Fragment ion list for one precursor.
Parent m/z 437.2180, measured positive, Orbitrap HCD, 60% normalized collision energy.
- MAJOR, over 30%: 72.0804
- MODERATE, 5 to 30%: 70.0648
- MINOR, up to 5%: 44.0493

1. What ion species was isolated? [M+H]+
2. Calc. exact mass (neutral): 436.2111
3. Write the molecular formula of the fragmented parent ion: C24H29N4O4+
4. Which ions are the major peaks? 72.0804 C4H10N+, 70.0648 C4H8N+, 44.0493 C2H6N+
5. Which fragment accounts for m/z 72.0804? C4H10N+
6. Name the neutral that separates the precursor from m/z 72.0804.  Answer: C20H19N3O4
7. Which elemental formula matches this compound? C24H28N4O4
8. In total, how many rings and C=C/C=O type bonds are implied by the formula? 13
9. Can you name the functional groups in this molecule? amide, methoxy, tertiary amine, benzene ring, pyrazole
10. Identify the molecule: chroman 1
11. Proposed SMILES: c1c(OC)ccc2c1CC(C(=O)Nc1ccc(-c3cn[nH]c3)cc1OCCN(C)C)CO2
